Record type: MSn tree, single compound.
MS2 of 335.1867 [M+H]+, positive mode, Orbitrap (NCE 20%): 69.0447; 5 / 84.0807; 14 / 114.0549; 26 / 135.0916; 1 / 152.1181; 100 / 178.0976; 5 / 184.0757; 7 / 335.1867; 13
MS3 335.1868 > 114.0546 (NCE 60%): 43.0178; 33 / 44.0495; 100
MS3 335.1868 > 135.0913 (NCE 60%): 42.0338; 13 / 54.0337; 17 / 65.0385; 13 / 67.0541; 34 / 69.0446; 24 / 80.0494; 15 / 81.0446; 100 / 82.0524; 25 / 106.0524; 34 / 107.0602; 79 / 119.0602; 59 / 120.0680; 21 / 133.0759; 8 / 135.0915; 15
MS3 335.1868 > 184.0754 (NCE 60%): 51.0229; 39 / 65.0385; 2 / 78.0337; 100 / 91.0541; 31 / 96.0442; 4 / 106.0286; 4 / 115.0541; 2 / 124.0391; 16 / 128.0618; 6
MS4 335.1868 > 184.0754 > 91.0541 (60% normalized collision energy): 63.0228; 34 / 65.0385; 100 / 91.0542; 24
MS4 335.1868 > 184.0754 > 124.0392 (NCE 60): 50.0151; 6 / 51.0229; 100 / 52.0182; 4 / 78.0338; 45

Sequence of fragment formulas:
C20H23N4O+ -(C12H12N2O)-> C8H11N2+
C20H23N4O+ -(C8H13N3)-> C12H10NO+ -(C5H3NO)-> C7H7+
Empirical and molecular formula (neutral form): C20H22N4O
Which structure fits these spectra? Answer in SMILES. O=C(c1ccc(Cc2ccccc2)[nH]1)N1CCCCC1c1ncc[nH]1
